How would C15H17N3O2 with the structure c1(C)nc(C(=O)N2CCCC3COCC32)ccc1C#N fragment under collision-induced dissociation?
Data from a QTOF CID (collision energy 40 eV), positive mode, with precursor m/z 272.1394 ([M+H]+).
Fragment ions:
117.045(1.00) 90.034(0.12) 145.040(0.09) 110.096(0.08) 77.039(0.03) 91.054(0.03) 135.056(0.02) 81.070(0.02)
